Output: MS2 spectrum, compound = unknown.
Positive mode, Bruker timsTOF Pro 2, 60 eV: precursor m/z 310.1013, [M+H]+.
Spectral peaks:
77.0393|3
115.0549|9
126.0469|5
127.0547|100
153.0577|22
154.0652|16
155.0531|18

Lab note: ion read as [M+H]+, so M = 310.1013 - 1.0073 = 309.0940 Da.
At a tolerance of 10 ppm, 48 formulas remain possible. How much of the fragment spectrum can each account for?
C17H15N3OS +1.4 ppm, 100%
C12H10F3N7 -3.1 ppm, 100%
C13H15N3O6 -6.7 ppm, 100%
Candidates C17H15N3OS and C12H10F3N7 explain the spectrum equally; C17H15N3OS is correct (+1.4 ppm, RDBE 12).
Peak-by-peak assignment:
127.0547 C10H7+, loss of C7H9N3OS
126.0469 C10H6+, loss of C7H10N3OS
77.0393 C6H5+, loss of C11H11N3OS; phenyl
The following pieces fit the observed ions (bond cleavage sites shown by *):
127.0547 *c1ccc2ccccc2c1
126.0469 *c1ccc2ccccc2c1
It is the C17H15N3OS compound drawn as CC(CCC#N)Sc1nnc(-c2ccc3ccccc3c2)o1.
